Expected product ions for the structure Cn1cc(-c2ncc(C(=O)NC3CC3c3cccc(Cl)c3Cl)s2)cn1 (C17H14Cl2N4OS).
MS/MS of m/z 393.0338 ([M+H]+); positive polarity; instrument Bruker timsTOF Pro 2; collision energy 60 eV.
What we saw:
98.0072|84; 108.0566|45; 110.0068|31; 112.0226|15; 115.0551|13
124.0099|30; 125.0177|100; 138.0253|43; 139.0327|20; 149.0167|12
150.0239|14; 151.0218|33; 164.0284|27; 165.0361|17; 166.0441|39
179.0519|14
Ion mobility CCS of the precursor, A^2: 185.1
